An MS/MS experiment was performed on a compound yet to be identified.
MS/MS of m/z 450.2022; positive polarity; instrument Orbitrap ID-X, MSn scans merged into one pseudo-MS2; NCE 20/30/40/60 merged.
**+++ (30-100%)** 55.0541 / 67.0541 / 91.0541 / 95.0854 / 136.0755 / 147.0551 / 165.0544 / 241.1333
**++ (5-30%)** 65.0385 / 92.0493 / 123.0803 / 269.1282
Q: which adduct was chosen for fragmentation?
[M+H]+
Monoisotopic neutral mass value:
449.1951
Formula, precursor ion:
C25H28N3O5+
For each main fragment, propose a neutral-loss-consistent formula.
241.1333 C15H17N2O+; 165.0544 C9H9O3+; 147.0551 C8H7N2O+; 136.0755 C8H10NO+; 95.0854 C7H11+; 91.0541 C7H7+; 67.0541 C5H7+; 55.0541 C4H7+
Assignment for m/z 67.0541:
C5H7+
To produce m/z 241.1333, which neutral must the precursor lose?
C10H11NO4
Diagnostic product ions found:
136.0755 = tyrosine immonium; 91.0541 = benzyl/tropylium
MolecularFormula:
C25H27N3O5
RDB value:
14
What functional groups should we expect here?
carboxylic acid, amide, phenol, benzene ring, pyrimidine
What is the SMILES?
O=C(NC(Cc1ccc(O)cc1)C(=O)O)C1CCC(Cn2cnc3ccccc3c2=O)CC1
